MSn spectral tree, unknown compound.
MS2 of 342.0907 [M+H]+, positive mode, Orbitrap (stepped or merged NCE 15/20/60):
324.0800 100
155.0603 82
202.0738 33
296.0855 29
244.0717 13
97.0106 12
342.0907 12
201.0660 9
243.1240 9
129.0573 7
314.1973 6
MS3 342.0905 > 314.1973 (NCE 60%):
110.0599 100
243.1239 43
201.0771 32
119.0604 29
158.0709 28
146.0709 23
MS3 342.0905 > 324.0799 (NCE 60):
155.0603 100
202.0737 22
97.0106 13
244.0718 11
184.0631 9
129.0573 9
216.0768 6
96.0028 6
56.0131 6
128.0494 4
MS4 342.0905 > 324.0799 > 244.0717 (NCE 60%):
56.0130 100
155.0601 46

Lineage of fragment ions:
C17H16N3O3S+ -(H2O)-> C17H14N3O2S+
Question: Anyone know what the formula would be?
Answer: C17H15N3O3S
Question: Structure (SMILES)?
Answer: O=C(Cc1cccs1)NCc1cccc(-n2ccc(C(=O)O)n2)c1
